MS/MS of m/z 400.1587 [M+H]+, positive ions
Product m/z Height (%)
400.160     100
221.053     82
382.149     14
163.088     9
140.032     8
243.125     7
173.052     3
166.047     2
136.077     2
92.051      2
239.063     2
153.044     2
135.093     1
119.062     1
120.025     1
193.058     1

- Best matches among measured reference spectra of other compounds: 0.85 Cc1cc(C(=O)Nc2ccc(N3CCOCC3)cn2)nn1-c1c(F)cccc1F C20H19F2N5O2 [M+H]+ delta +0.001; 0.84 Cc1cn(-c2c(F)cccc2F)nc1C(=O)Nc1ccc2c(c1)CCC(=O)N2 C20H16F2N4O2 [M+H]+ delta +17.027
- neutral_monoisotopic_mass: 399.1507
- Which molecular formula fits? C20H19F2N5O2
- Assign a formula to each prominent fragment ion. 382.149 C20H18F2N5O+; 221.053 C11H7F2N2O+
- Functional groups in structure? amide; benzene ring; pyridine; morpholine; pyrazole; aryl fluoride
- Candidate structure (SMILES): Cc1cn(-c2c(F)cccc2F)nc1C(=O)Nc1ccc(N2CCOCC2)cn1
- Instrument: Bruker timsTOF Pro 2
- CE: stepped 20/40/60 eV
- Collision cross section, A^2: 201.3
